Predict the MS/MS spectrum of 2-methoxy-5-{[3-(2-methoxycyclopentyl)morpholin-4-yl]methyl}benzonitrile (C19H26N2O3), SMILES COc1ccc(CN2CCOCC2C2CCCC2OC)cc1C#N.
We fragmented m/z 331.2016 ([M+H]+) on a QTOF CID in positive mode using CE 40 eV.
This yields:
   Ion m/z  Rel. Int.      label
================================
   146.061        100    C9H8NO+
    91.055         14      C7H7+
   119.050          6     C8H7O+
CCS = 182.2
